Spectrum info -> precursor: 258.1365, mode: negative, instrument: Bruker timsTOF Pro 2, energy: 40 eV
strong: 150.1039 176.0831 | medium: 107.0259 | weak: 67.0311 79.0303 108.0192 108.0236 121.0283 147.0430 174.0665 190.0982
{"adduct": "[M-H]-", "formula": "C13H17N5O", "smiles": "O=C(Cn1cccn1)Nc1cc(C2CCCC2)[nH]n1"}
